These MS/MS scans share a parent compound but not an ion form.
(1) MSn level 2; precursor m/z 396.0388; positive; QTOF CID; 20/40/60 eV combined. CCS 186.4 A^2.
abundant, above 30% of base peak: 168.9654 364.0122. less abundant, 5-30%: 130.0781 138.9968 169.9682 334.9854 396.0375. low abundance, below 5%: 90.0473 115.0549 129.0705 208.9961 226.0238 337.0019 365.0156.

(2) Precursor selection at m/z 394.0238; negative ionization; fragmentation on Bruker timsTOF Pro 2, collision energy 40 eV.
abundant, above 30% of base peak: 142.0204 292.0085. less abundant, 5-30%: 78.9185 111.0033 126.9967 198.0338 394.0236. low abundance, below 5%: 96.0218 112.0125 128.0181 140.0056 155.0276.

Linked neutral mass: 395.0315 from 396.0388 as [M+H]+, 395.0311 from 394.0238 as [M-H]-
What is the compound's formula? C16H18BrN3O2S
Fragment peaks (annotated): from the [M-H]- precursor, 198.0338 C7H8N3O2S-, 142.0204 C5H6N2OS-, 126.9967 C4H3N2OS-, 111.0033 C4H3N2S-, 78.9185 Br-
Substance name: 3-[(2-bromophenyl)methyl]-N-[4-(methoxymethyl)-1,3-thiazol-2-yl]azetidine-1-carboxamide
What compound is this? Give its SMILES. COCc1csc(NC(=O)N2CC(Cc3ccccc3Br)C2)n1
